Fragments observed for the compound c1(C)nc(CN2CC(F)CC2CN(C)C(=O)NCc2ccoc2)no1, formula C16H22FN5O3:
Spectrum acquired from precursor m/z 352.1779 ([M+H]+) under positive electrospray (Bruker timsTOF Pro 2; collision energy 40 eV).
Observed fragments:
{"peakList": [[80.0500, 6.0], [81.0339, 13.7], [82.0658, 4.7], [88.0563, 3.4], [94.0656, 12.5], [96.0811, 5.4], [102.0718, 52.1], [107.0610, 3.1], [114.0718, 60.3], [116.0873, 5.7], [125.1074, 3.0], [127.0671, 8.6], [129.0827, 6.0], [136.0874, 6.3], [145.1141, 13.0], [156.0935, 73.0], [159.0936, 4.4], [176.0823, 4.5], [198.1041, 100.0], [229.1463, 2.9]]}
